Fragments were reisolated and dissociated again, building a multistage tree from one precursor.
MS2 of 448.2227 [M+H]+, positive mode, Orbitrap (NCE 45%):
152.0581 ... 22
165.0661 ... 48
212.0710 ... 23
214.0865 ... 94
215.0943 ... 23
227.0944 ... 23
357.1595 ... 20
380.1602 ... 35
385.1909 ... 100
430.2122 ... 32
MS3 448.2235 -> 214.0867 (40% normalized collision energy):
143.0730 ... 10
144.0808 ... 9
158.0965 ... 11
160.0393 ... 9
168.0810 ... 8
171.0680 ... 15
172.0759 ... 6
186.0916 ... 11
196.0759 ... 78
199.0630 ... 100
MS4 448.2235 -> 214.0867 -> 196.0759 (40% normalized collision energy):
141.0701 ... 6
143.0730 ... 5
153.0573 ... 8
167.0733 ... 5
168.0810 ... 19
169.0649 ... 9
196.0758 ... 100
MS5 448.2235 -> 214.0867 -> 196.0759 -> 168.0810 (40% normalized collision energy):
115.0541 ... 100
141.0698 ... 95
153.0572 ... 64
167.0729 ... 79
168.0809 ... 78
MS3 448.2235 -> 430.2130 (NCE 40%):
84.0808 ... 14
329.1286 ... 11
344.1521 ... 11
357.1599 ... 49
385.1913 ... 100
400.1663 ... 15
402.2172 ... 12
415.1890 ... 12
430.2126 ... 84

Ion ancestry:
C26H30N3O4+ -(C13H18N2O2)-> C13H12NO2+ -(H2O)-> C13H10NO+ -(CO)-> C12H10N+
C26H30N3O4+ -(H2O)-> C26H28N3O3+
Assigned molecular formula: C26H29N3O4. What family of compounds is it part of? Benzopyrans / 1-benzopyrans. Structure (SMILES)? CC1(C)C=Cc2c(ccc3c2N=C2C3(O)CC34NC(=O)C5(CCCN5C3=O)CC4C2(C)C)O1. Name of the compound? Taichunamide H. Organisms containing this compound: Aspergillus versicolor.
